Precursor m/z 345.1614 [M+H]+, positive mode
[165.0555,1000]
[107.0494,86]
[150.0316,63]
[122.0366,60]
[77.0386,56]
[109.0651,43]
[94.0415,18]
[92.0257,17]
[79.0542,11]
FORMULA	C19H21FN2O3
PRECURSOR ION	C19H22FN2O3+
GROUPS	amide; methoxy; aniline nitrogen; benzene ring; pyrrolidine; aryl fluoride
NAME	N-[2-fluoro-6-(pyrrolidin-1-yl)phenyl]-2,5-dimethoxybenzamide
SMILES	N1(c2cccc(F)c2NC(=O)c2cc(OC)ccc2OC)CCCC1
INSTRUMENT	Bruker timsTOF Pro 2
COLLISION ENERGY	40 eV
CCS	177.9
